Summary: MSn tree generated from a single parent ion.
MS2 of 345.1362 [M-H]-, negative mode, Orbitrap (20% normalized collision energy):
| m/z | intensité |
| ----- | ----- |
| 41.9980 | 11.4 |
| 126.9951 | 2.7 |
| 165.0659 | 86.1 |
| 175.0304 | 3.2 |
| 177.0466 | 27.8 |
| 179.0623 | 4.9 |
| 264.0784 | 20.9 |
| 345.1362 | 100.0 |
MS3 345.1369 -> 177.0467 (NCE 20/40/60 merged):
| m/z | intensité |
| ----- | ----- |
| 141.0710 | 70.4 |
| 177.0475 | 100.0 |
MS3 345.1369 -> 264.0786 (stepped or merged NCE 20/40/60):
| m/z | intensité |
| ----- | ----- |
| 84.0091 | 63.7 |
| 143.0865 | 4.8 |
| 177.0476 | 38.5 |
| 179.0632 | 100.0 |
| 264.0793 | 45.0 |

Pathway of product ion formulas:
C19H22ClN2O2- -(C8H12N2O2)-> C11H10Cl-
C19H22ClN2O2- -(C5H7N)-> C14H15ClNO2-
- Which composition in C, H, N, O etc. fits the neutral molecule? C19H23ClN2O2
- In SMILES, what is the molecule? Cn1cccc1C(O)CNC(=O)C1(c2ccc(Cl)cc2)CCCC1
